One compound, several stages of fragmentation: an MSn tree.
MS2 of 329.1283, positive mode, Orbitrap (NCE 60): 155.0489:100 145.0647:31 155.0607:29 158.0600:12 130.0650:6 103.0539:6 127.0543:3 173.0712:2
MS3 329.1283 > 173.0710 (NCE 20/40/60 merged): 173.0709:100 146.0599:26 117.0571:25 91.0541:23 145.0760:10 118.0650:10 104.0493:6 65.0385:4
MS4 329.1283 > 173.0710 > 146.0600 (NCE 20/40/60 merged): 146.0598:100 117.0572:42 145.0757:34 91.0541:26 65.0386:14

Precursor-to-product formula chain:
C21H17N2O2+ -(C11H8O)-> C10H9N2O+ -(CHN)-> C9H8NO+
Adduct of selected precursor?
[M+H]+
Identify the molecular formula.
C21H16N2O2
Q: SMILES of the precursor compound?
O=C(NCc1cncc(-c2ccco2)c1)c1cccc2ccccc12
